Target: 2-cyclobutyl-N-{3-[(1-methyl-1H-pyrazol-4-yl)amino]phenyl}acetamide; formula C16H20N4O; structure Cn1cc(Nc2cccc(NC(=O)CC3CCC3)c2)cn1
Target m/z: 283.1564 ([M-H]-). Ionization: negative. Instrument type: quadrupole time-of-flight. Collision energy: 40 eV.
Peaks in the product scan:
30-100%: [187.0974 213.0761]
5-30%: [199.0552 283.1577 117.0469 186.0687]
